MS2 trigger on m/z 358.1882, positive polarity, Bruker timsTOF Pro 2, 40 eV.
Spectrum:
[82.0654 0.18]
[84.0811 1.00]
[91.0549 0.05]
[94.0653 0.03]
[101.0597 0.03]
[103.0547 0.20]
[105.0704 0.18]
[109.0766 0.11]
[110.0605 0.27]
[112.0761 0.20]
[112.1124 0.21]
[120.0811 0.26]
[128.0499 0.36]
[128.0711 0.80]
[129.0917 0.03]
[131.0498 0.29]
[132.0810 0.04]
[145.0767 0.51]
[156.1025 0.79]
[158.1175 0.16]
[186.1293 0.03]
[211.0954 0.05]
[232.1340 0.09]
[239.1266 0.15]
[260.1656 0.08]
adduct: [M+H]+
formula: C18H23N5O3
smiles: CCOC(=O)C1CCCN(C(=O)C(Cc2ccccc2)n2cnnn2)C1
name: ethyl 1-[3-phenyl-2-(1H-1,2,3,4-tetrazol-1-yl)propanoyl]piperidine-3-carboxylate
